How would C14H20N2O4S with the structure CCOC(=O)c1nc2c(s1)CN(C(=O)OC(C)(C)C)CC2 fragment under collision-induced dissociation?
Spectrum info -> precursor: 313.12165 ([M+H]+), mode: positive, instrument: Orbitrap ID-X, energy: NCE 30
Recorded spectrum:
#MZ Abund
183.02239 5
213.06909 4
229.02777 100
257.05896 65
